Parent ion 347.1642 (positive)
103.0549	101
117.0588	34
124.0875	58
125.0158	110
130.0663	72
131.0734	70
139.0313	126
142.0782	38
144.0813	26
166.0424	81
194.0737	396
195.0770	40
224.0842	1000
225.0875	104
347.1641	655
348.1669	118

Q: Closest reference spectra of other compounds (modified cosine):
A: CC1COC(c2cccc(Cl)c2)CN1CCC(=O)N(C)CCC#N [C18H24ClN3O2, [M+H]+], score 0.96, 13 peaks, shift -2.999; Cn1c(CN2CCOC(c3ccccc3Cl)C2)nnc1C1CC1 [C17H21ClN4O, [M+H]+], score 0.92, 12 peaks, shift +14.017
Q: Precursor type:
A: [M+H]+
Q: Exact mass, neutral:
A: 346.1560
Q: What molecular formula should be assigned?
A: C18H23ClN4O
Q: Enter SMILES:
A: CC1COC(c2cccc(Cl)c2)CN1Cc1nnc2n1CCCC2
Q: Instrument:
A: Bruker timsTOF Pro 2
Q: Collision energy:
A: stepped 20/40/60 eV
Q: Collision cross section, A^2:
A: 177.5
